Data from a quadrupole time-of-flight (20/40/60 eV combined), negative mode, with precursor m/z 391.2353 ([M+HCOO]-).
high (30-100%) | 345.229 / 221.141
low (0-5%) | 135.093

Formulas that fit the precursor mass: C19H30N4O2 (+0.6 ppm), C12H30N10S (-1.3 ppm), C14H31ClN8 (+3.1 ppm), C15H26N10 (+8.4 ppm); 16 CHNOPSFCl formulas within 10 ppm
Anyone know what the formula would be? C19H30N4O2
Ion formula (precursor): C20H31N4O4-
Which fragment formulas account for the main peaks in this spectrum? 345.229 C19H29N4O2-, 221.141 C11H17N4O-, 135.093 C8H11N2-
Molecular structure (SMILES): CCN(C)c1cc(CNC(=O)CNC(=O)CC2CCCCC2)ccn1
